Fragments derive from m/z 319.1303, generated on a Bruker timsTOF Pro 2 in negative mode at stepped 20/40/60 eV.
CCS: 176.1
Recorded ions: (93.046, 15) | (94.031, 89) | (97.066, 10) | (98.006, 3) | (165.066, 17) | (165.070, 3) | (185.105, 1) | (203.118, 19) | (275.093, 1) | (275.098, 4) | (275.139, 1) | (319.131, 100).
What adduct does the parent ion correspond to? [M-H]-. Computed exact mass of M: 320.1372. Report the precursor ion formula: C16H19N2O5-. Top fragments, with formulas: 203.118 C12H15N2O-, 165.066 C8H9N2O2-, 97.066 C6H9O-, 94.031 C5H4NO-. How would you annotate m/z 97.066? C6H9O-. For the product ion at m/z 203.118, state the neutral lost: C4H4O4. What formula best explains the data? C16H20N2O5. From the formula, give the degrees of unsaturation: 8. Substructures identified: carboxylic acid; amide; pyridine; pyrrolidine. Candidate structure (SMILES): CC(Oc1cccnc1)C(=O)N1CC2COCCC2(C(=O)O)C1.
